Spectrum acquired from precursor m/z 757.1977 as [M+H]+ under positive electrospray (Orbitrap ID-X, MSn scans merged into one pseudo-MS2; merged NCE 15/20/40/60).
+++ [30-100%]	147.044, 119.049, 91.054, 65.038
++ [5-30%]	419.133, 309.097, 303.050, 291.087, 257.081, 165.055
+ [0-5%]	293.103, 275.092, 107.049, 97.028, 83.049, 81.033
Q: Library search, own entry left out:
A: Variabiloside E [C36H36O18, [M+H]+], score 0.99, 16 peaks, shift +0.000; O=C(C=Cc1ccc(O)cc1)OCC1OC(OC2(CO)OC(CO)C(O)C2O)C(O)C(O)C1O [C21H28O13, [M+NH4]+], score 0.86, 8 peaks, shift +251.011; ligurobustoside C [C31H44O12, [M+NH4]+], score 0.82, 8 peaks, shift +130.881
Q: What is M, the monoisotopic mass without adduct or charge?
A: 756.1902
Q: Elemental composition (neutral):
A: C36H36O18
Q: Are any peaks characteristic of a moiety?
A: 147.044 = coumaroyl acylium, 91.054 = benzyl/tropylium
Q: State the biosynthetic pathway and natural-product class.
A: Shikimates and Phenylpropanoids / Flavonoids
Q: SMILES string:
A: CC1OC(Oc2c(-c3ccc(O)c(O)c3)oc3cc(O)cc(O)c3c2=O)C(OC2OC(COC(=O)C=Cc3ccc(O)cc3)C(O)C(O)C2O)C(O)C1O
Q: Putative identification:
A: Quercetin 3-O-[2''-O-(6'''-O-p-coumaroyl)-b-D-glucopyranosyl]-a-L-rhamnopyranoside
